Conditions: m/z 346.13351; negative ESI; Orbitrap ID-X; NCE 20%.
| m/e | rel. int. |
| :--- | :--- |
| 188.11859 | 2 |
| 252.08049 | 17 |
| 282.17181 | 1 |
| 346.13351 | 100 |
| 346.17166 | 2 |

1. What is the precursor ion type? [M-H]-
2. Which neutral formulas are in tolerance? C13H25ClF3N3S (-0.6 ppm), C16H21N5O2S (-2.3 ppm), C12H24ClF2N3O4 (-4.5 ppm); 31 CHNOPSFCl formulas within 5 ppm
3. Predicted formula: C16H21N5O2S
4. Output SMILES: CCCCNc1cc(C#N)ccc1S(=O)(=O)NCCc1cn[nH]c1
